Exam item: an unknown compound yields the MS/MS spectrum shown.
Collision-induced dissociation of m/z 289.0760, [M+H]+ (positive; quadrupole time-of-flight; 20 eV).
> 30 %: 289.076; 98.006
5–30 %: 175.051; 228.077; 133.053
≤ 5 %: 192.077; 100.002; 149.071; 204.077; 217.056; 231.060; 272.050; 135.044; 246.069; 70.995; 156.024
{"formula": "C13H12N4O2S", "smiles": "COc1ccc(-c2nnc(NCc3cscn3)o2)cc1"}
